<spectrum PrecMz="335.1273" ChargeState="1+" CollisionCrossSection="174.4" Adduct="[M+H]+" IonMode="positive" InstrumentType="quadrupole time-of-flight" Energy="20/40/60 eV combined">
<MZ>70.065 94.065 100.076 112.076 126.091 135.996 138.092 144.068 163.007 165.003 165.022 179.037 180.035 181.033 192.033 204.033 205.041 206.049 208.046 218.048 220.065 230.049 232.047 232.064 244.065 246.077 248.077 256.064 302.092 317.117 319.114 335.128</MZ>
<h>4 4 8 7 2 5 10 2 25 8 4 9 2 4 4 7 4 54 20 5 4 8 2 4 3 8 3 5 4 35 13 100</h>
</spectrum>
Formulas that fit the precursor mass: C16H19ClN4O2 (+1.1 ppm), C13H20ClFN4O3 (-2.3 ppm), C13H22F4O3S (-7.6 ppm); 76 CHNOPSFCl formulas within 10 ppm. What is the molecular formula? C16H19ClN4O2. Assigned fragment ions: 317.117 C16H18ClN4O+, 206.049 C10H9ClN3+, 163.007 C8H4ClN2+. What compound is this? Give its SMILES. OCC12COCCN1CCN(c1cnc3cc(Cl)ccc3n1)C2.
